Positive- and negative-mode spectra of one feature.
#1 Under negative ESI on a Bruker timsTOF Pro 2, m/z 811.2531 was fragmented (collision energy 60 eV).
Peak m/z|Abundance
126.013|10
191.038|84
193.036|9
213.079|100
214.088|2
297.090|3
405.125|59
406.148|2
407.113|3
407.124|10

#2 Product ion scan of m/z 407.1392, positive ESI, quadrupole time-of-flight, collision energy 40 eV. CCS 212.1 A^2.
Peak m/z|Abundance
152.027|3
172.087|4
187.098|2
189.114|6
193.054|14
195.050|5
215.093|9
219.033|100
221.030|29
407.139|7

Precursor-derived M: 406.1302 from 811.2531 as [2M-H]-; 406.1319 from 407.1392 as [M+H]+.
- Empirical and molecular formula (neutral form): C21H19ClN6O
- Which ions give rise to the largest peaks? from the [M+H]+ precursor, 219.033 C11H8ClN2O+; 215.093 C11H11N4O+; 193.054 C10H10ClN2+; 172.087 C10H10N3+
- Name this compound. 1-(3-chlorophenyl)-5-methyl-N-[2-methyl-5-(5-methyl-1H-1,2,4-triazol-3-yl)phenyl]-1H-pyrazole-4-carboxamide
- Translate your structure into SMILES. c1nn(-c2cccc(Cl)c2)c(C)c1C(=O)Nc1cc(-c2n[nH]c(C)n2)ccc1C
